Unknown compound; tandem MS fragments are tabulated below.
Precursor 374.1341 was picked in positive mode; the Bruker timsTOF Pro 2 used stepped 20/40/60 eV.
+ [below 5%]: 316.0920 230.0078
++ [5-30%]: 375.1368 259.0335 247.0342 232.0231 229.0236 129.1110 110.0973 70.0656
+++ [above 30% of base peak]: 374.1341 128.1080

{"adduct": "[M+H]+", "neutral_mass": "373.1260", "precursor_ion": "C19H21FN3O2S+", "fragments": "316.0920 C16H15FN3OS+, 259.0335 C13H8FN2OS+, 247.0342 C12H8FN2OS+, 230.0078 C12H5FNOS+, 229.0236 C12H6FN2S+, 128.1080 C7H14NO+, 110.0973 C7H12N+, 70.0656 C4H8N+", "formula": "C19H20FN3O2S", "rdbe": "11", "groups": "tertiary amine, benzene ring, morpholine, thiophene, pyrimidine, aryl fluoride", "name": "2-[(2,6-dimethylmorpholin-4-yl)methyl]-6-(4-fluorophenyl)-3H,4H-thieno[3,2-d]pyrimidin-4-one", "smiles": "CC1CN(Cc2nc3cc(-c4ccc(F)cc4)sc3c(=O)[nH]2)CC(C)O1"}
